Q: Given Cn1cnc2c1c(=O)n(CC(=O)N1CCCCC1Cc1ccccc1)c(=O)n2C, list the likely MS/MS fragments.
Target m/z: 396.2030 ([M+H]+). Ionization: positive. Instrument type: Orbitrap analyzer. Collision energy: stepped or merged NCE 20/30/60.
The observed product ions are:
strong (>30%): 176.1434 [C12H18N+] 193.0719 [C8H9N4O2+] 221.0670 [C9H9N4O3+]
medium (5-30%): 122.0709 136.0503 154.0609 165.0769 [C7H9N4O+] 211.0827
weak (<5%): 81.0443 83.0236 91.0538 [C7H7+] 108.0553 117.0696 [C9H9+] 121.0632 138.0659 149.0820 [C7H9N4+] 181.0722 [C7H9N4O2+] 396.2028 [C21H26N5O3+]
